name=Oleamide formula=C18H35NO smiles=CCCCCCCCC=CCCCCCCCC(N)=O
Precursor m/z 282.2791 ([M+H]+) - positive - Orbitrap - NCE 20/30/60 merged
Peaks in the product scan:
41.039  268 (C3H5+) | 43.054  258 (C3H7+) | 55.054  1000 (C4H7+) | 57.070  688 (C4H9+) | 67.054  206 (C5H7+) | 69.070  835 (C5H9+) | 71.085  306 (C5H11+) | 81.070  319 (C6H9+) | 83.085  669 (C6H11+) | 95.085  281 (C7H11+) | 97.101  526 (C7H13+) | 100.075  236 (C5H10NO+) | 109.101  215 (C8H13+) | 111.117  317 (C8H15+) | 114.091  223 (C6H12NO+) | 121.101  218 (C9H13+) | 135.117  274 (C10H15+) | 247.242  438 (C18H31+) | 265.253  359 (C18H33O+) | 282.280  931 (C18H36NO+)
